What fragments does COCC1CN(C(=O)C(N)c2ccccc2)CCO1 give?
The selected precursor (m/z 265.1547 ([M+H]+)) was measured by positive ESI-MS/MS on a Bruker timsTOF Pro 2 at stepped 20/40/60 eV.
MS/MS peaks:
220.1340	100
91.0548	31
106.0659	28
105.0706	11
79.0552	10
132.1027	7
77.0395	5
248.1290	4
103.0550	3
117.0704	2
130.0868	2
CCS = 160.6
